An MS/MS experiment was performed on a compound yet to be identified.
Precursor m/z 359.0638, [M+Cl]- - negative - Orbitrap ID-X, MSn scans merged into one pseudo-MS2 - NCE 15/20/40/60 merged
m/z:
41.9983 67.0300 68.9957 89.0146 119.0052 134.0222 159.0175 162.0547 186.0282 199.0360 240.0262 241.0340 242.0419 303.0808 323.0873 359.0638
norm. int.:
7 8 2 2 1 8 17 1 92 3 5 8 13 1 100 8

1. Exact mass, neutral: 324.0946
2. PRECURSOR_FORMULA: C13H11ClF3N6O-
3. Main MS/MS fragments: 323.0873 C13H10F3N6O-, 186.0282 C7H3F3N3-, 67.0300 C3H3N2-
4. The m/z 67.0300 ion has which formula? C3H3N2-
5. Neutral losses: ClH (hydrogen chloride) to 323.0873
6. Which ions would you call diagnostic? 41.9983 = cyanate
7. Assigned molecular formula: C13H11F3N6O
8. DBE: 10
9. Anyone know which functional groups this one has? amide; pyridine; imidazole; trifluoromethyl
10. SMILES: O=C(Cn1ccnc1)NCc1nnc2cc(C(F)(F)F)ccn12
